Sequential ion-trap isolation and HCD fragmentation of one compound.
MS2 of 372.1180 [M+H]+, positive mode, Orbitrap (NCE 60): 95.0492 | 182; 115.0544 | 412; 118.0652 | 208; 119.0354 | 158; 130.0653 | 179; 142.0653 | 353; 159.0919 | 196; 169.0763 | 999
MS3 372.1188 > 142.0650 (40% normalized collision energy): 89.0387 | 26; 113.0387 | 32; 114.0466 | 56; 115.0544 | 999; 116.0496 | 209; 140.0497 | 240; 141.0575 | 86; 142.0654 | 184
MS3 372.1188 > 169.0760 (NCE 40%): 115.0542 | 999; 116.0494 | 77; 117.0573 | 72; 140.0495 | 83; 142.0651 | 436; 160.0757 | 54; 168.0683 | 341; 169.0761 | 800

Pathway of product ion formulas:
C17H13F3N7+ -(C7H5F3N6)-> C10H8N+
C17H13F3N7+ -(C6H4F3N5)-> C11H9N2+
Write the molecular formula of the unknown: C17H12F3N7. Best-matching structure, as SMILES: c1cccc(-n2ncc3c2CN(c2nc(C(F)(F)F)nc4nc[nH]c24)C3)c1.
